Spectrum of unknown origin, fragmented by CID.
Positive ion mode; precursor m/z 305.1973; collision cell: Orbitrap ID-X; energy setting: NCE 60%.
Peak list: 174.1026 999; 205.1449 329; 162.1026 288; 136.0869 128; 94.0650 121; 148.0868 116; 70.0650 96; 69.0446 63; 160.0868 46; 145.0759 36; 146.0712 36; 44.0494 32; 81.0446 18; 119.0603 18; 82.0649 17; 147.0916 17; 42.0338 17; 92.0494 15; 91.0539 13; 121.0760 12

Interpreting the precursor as [M+H]+ gives M = 305.1973 - 1.0073, i.e. 304.1900 Da.
Only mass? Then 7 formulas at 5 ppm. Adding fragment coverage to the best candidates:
C16H24N4O2 +0.3 ppm, 100%
C9H24N10S -1.9 ppm, 22%
C11H25ClN8 +3.1 ppm, 15%
m/z 174.1026 fits C10H12N3+ from C16H24N4O2 but has no sub-formula in C9H24N10S.
Top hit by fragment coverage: C16H24N4O2 [+0.3 ppm, RDBE 7]
Assigned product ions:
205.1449 C11H17N4+, loss of a Boc group, as isobutene + CO2 (C5H8O2)
174.1026 C10H12N3+, loss of C6H13NO2
162.1026 C9H12N3+, loss of C7H13NO2
136.0869 C7H10N3+, loss of C9H15NO2
94.0650 C6H8N+, loss of C10H17N3O2
Everything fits CN(C(=O)OC(C)(C)C)C1CN(c2cc3c(nn2)CCC3)C1, a C16H24N4O2 molecule.
